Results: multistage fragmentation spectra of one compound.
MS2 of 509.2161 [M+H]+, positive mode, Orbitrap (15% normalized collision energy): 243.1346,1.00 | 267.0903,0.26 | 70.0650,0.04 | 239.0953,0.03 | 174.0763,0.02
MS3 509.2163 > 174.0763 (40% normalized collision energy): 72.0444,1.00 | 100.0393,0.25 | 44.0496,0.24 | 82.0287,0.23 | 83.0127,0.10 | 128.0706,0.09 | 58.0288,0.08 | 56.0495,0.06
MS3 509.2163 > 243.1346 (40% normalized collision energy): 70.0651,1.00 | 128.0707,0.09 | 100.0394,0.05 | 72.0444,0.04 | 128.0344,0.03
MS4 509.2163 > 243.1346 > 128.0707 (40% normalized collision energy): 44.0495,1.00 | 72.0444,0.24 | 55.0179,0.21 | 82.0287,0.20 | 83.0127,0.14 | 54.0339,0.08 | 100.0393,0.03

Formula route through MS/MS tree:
C24H34ClN4O6+ -(C17H22ClN3O2)-> C7H12NO4+
C24H34ClN4O6+ -(C13H15ClN2O2)-> C11H19N2O4+ -(C5H9NO2)-> C6H10NO2+
Question: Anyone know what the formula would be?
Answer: C24H33ClN4O6
Question: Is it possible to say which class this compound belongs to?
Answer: Organic acids and derivatives > Carboxylic acids and derivatives > Amino acids, peptides, and analogues
Question: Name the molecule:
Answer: Belnacasan
Question: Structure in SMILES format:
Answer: CCOC1OC(=O)CC1NC(=O)C1CCCN1C(=O)C(NC(=O)c1ccc(N)c(Cl)c1)C(C)(C)C
